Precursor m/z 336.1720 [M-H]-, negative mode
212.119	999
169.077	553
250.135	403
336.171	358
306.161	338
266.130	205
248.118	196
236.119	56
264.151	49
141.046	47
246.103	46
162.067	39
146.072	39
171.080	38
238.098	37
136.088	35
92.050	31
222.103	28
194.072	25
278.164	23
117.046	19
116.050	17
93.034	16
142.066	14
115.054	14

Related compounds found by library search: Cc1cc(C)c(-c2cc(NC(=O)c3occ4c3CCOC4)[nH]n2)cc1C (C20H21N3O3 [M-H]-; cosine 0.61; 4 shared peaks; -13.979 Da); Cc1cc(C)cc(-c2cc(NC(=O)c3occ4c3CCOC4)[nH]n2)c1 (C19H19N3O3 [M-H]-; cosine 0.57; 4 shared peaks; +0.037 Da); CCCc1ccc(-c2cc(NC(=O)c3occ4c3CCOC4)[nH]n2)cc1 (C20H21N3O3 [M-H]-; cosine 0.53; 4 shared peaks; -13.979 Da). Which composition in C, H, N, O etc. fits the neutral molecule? C20H23N3O2. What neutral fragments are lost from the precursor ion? CH2O (formaldehyde) to 306.161. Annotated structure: O=C(Nc1cc(CC2CC2)nn1-c1ccccc1)C1CC12CCOC2. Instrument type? Bruker timsTOF Pro 2. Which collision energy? 40 eV. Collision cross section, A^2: 192.0.
